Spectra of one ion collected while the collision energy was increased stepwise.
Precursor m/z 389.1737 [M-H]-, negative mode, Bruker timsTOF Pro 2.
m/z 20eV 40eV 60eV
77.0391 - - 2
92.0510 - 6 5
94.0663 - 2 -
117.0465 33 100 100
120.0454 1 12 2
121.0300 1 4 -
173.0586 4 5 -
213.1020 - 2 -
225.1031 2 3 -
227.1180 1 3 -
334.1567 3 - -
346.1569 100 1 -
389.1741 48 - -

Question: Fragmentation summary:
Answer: 120.0454 C7H6NO-; 117.0465 C7H5N2-
Question: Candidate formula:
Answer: C21H22N6O2
Question: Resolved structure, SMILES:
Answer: C(NC(=O)C1CCCCN1C(=O)c1ccccc1)c1nnnn1-c1ccccc1
